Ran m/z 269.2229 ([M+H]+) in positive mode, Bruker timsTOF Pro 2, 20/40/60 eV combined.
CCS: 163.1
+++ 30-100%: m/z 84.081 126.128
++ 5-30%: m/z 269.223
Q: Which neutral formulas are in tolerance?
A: C15H28N2O2 (+2.0 ppm), C8H25FN8O (+7.8 ppm)
Q: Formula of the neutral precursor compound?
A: C15H28N2O2
Q: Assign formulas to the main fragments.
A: 126.128 C8H16N+; 84.081 C5H10N+
Q: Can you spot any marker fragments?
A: 84.081 = tetrahydropyridinium (piperidine type)
Q: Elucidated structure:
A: COCC1CCN(C(=O)C2CCCCN2C(C)C)C1
Q: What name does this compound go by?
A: 2-[3-(methoxymethyl)pyrrolidine-1-carbonyl]-1-(propan-2-yl)piperidine
